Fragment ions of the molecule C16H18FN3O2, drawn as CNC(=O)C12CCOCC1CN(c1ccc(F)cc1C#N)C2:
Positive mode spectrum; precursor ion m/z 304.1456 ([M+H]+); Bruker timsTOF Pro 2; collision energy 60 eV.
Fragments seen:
large (>30%): 147.0356 149.0512 185.0627 186.0639 187.0670 198.0710 199.0692 200.0751
